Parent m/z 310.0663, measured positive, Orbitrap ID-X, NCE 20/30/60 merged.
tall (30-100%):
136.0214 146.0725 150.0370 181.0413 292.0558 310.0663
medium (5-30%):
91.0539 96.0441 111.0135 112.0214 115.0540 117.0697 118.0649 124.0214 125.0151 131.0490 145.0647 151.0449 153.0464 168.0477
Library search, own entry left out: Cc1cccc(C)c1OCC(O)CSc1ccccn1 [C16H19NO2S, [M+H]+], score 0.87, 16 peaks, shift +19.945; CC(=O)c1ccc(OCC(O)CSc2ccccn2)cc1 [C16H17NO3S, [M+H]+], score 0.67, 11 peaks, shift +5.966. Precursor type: [M+H]+. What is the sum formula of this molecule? C15H16ClNO2S. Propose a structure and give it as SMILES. Cc1cc(OCC(O)CSc2ccccn2)ccc1Cl.
